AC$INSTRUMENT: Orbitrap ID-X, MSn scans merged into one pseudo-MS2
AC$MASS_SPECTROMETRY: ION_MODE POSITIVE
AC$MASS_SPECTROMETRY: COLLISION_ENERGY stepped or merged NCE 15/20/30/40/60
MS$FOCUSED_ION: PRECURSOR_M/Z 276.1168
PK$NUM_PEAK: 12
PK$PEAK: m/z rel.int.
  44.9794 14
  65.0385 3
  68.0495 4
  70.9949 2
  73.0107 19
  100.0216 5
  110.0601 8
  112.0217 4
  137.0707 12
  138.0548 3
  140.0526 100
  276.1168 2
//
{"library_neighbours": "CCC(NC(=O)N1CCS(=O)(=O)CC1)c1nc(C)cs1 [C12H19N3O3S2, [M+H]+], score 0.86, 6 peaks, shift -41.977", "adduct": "[M+H]+", "candidate_formulas": "C14H17N3OS (+1.1 ppm), C9H12F3N7 (-4.0 ppm), C11H15F6N (-4.9 ppm); 11 CHNOPSFCl formulas within 5 ppm", "formula": "C14H17N3OS", "precursor_ion": "C14H18N3OS+", "fragments": "140.0526 C7H10NS+, 137.0707 C7H9N2O+, 100.0216 C4H6NS+, 68.0495 C4H6N+", "groups": "amide; pyridine; thiazole", "smiles": "Cc1cccc(C(=O)NC(C)(C)c2nc(C)cs2)n1"}
